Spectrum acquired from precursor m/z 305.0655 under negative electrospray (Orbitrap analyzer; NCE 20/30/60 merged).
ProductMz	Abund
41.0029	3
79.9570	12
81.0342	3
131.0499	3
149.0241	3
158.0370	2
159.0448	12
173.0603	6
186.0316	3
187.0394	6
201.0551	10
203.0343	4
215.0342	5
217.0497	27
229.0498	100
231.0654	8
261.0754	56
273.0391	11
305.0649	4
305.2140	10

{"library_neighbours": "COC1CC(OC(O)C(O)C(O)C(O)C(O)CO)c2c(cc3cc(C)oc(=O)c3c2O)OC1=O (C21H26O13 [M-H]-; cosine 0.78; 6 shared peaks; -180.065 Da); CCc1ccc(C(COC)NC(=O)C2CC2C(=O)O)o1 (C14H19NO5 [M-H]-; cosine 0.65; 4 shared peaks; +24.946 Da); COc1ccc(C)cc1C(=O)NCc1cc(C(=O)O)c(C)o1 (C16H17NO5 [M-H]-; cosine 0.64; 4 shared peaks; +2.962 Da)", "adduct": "[M-H]-", "neutral_mass": "306.0740", "formula": "C15H14O7", "fragments": "273.0391 C14H9O6-, 261.0754 C14H13O5-, 229.0498 C13H9O4-, 217.0497 C12H9O4-, 159.0448 C10H7O2-", "class": "Isocoumarins and derivatives", "smiles": "COC(C=Cc1c(O)cc2cc(C)oc(=O)c2c1O)C(=O)O"}
